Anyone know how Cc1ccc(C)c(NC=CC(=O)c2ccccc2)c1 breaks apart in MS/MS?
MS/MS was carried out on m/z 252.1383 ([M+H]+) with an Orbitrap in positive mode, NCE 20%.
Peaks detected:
m_z = { 105.0334,174.0915,252.1384 };
ab = { 24,6,100 };
ann = ["C7H5O+","C11H12NO+","C17H18NO+"]
